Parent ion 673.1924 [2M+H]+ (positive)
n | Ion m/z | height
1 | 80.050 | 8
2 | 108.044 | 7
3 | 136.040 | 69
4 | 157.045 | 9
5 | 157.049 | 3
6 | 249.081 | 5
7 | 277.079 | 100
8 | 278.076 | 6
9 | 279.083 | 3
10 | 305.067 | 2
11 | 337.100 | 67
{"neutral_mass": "336.0922", "formula": "C16H14F2N2O4", "fragments": "277.079 C14H11F2N2O2+, 136.040 C7H6NO2+, 108.044 C6H6NO+", "smiles": "COC(=O)C(NC(=O)c1ccn(C)c(=O)c1)c1cc(F)ccc1F", "instrument": "Bruker timsTOF Pro 2", "collision_energy": "60 eV", "ccs": "243.9"}
